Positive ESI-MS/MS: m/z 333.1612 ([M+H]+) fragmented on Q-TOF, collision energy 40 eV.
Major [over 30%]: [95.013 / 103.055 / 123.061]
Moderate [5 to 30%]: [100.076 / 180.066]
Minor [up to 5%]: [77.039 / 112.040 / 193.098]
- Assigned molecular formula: C18H21FN2O3
- Molecular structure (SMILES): CC(c1ccc(F)cc1)N(C)C(=O)CCCNC(=O)c1ccco1
